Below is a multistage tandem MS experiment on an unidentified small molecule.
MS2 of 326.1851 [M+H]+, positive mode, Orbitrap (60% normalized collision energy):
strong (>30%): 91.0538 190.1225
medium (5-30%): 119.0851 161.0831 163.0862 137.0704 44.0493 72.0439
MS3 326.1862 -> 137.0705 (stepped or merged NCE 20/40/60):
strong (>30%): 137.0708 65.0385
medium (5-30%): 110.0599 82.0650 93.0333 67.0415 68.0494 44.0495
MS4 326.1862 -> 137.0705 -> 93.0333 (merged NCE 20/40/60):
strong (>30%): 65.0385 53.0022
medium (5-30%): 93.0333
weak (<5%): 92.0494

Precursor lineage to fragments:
C19H24N3O2+ -(C12H15NO)-> C7H9N2O+ -(CH4N2)-> C6H5O+
Neutral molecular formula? C19H23N3O2
Structure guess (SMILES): CCC(C(=O)NCCn1cnc(C2CC2)cc1=O)c1ccccc1
